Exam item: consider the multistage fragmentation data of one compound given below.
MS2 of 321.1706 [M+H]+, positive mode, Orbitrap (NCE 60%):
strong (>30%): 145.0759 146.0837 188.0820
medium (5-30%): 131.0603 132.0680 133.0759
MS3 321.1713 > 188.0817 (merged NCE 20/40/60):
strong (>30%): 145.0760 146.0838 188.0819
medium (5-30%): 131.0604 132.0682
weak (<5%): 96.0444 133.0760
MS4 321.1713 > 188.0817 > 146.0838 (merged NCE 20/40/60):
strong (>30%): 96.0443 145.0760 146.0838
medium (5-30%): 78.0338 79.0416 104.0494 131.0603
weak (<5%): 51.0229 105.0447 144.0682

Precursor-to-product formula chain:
C19H21N4O+ -(C9H11N)-> C10H10N3O+ -(CNO)-> C9H10N2+
Formula	C19H20N4O
Smiles	Cc1nc2ccccn2c1CNC(=O)NCC1Cc2ccccc21
